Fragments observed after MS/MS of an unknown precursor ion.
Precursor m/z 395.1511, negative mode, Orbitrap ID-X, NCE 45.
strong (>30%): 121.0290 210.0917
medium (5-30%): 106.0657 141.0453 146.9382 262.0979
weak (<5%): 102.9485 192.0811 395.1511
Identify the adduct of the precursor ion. [M-H]-. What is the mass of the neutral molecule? 396.1586. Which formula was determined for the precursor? C24H19N4O2-. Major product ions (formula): 262.0979 C16H12N3O-, 141.0453 C9H5N2-, 106.0657 C7H8N-. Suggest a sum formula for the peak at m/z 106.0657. C7H8N-. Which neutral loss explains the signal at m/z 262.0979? C8H7NO. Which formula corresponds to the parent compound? C24H20N4O2. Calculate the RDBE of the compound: 17. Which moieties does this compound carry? amide; benzene ring; pyrazole. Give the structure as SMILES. Cc1ccccc1NC(=O)c1cnn(-c2ccccc2)c1NC(=O)c1ccccc1.
